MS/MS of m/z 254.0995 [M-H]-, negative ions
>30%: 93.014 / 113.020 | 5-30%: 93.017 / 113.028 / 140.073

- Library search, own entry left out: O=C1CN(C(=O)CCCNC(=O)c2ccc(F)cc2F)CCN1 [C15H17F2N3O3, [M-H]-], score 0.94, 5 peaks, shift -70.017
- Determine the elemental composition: C13H15F2NO2
- Which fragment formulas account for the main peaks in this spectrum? 140.073 C7H10NO2-; 113.020 C6H3F2-; 93.014 C6H2F-
- Proposed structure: CC(c1cc(F)ccc1F)N1CCC(C(=O)O)C1
- MS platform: Bruker timsTOF Pro 2
- Energy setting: 40 eV
- CCS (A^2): 162.9
